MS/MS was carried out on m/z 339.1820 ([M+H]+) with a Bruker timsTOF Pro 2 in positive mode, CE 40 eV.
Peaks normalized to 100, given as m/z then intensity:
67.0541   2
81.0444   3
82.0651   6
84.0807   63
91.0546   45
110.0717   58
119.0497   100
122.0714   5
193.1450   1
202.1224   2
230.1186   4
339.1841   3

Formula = C19H22N4O2
Smiles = CN(c1cccnn1)C1CCN(C(=O)C2Cc3ccccc3O2)CC1
Name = N-[1-(2,3-dihydro-1-benzofuran-2-carbonyl)piperidin-4-yl]-N-methylpyridazin-3-amine
